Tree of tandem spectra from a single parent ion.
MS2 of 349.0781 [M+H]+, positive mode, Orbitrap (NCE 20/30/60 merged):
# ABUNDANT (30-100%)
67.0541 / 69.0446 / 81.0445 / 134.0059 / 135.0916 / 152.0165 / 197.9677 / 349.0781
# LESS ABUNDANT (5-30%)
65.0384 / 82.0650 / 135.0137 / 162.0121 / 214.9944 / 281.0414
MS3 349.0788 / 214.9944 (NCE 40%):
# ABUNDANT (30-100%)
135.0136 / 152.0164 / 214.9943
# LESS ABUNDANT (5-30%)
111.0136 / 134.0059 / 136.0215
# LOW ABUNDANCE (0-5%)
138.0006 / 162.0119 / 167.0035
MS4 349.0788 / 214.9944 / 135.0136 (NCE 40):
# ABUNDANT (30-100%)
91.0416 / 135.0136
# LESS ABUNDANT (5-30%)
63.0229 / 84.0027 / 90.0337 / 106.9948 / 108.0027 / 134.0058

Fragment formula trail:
C15H17N4O2S2+, minus C8H10N2 gives C7H7N2O2S2+, minus H2NO2S gives C7H5NS+
Identify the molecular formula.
C15H16N4O2S2
Please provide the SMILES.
O=S(=O)(NC1CC(Cn2cccn2)C1)c1cnc2ccsc2c1
